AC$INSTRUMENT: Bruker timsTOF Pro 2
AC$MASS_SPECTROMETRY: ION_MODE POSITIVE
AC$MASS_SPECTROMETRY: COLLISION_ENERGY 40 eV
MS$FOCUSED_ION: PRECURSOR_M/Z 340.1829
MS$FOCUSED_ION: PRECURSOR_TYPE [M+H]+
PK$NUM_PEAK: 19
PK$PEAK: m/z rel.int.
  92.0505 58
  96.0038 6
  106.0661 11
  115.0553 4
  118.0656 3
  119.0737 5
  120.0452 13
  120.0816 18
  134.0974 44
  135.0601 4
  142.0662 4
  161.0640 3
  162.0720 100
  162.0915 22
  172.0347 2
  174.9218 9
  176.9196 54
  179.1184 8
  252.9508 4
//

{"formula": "C20H22FN3O", "smiles": "CC(C)C(C(=O)NCCc1c[nH]c2cc(F)ccc12)c1cccnc1"}
